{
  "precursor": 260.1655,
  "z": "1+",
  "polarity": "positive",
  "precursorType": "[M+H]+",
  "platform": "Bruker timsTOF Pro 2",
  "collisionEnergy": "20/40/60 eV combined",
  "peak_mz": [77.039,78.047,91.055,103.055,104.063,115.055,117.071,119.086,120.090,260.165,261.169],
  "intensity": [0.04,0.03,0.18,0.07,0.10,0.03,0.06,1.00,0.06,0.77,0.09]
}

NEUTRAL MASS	259.1572
FRAGMENTS	119.086 C9H11+; 117.071 C9H9+; 104.063 C8H8+; 103.055 C8H7+; 91.055 C7H7+; 77.039 C6H5+
DIAGNOSTIC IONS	91.055 = benzyl/tropylium; 77.039 = phenyl
FORMULA	C16H21NO2
GROUPS	carboxylic acid, tertiary amine, benzene ring, pyrrolidine
SMILES	CCc1cccc(CN2C3CCC2C(C(=O)O)C3)c1
